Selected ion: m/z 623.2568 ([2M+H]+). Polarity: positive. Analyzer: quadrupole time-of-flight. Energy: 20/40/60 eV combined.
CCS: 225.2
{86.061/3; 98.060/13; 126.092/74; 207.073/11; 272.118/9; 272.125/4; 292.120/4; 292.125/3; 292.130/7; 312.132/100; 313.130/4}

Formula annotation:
C15H16F3N3O
Q: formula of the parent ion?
C30H33F6N6O2+
Fragment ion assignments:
312.132 C15H17F3N3O+, 207.073 C11H9F2N2+, 126.092 C7H12NO+, 98.060 C5H8NO+, 86.061 C4H8NO+
RDBE:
8
Report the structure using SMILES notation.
N#Cc1ccc(C(F)(F)F)c(NCCCN2CCCC2=O)c1
